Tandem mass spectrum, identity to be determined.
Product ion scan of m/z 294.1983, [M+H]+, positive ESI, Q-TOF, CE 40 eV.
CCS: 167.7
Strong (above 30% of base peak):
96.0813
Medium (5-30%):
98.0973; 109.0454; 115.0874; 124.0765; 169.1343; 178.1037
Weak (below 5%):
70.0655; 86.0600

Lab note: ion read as [M+H]+, so M = 294.1983 - 1.0073 = 293.1910 Da.
10 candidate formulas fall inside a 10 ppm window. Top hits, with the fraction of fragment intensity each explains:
C13H25F2N3O2 -1.6 ppm, 71%
C16H24FN3O +2.3 ppm, 99%
C9H21F2N9 +7.6 ppm, 74%
C11H27N5O2S +8.4 ppm, 71%
C13H28FN3OS -9.2 ppm, 71%
m/z 115.0874 fits C16H24FN3O (as C5H11N2O+) and rules out C9H21F2N9.
Preferred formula C16H24FN3O -- +2.3 ppm, RDBE 6, strongest fragment support.
Peak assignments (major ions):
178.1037 C11H13FN+, loss of C5H12N2O
124.0765 C7H10NO+, loss of C9H15FN2
115.0874 C5H11N2O+, loss of C11H14FN
109.0454 C7H6F+, loss of C9H19N3O; fluorobenzyl
96.0813 C6H10N+, loss of C10H15FN2O
Proposed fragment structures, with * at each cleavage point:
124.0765 *C(=O)CN1CCC(*)CC1
109.0454 *Cc1ccccc1F
96.0813 *CN1CCC(*)CC1
The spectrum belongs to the C16H24FN3O compound CN(C)C(=O)CN1CCC(NCc2ccccc2F)CC1.
